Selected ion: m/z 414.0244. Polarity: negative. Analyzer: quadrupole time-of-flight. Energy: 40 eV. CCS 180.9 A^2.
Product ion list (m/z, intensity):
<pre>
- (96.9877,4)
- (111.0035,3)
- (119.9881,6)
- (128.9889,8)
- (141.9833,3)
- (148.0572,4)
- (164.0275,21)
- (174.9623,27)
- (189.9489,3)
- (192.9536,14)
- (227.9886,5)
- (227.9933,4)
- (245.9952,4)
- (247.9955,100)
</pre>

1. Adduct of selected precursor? [M+HCOO]-
2. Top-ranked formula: C13H17ClFNO4S2
3. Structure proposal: N(C(C)CS(C)(=O)=O)(C1CC1)S(=O)(=O)c1ccc(Cl)cc1F
